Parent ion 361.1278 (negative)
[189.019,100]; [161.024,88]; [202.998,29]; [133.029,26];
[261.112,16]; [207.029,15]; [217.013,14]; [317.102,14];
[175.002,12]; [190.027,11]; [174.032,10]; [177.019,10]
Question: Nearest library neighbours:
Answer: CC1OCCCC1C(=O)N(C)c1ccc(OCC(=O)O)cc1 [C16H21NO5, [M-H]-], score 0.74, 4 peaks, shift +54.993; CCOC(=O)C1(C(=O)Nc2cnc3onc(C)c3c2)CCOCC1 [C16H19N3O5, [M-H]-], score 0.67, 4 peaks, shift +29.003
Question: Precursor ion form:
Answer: [M-H]-
Question: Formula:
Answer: C19H22O7
Question: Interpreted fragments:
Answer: 261.112 C15H17O4-, 217.013 C11H5O5-, 189.019 C10H5O4-
Question: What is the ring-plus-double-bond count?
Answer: 9
Question: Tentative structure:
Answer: CCCCCCOC(=O)c1cc(=O)c(O)c2c(O)c(O)c(OC)cc2c1
Question: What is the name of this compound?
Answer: CU-CPT22
Question: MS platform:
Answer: Orbitrap ID-X
Question: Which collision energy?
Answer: NCE 60
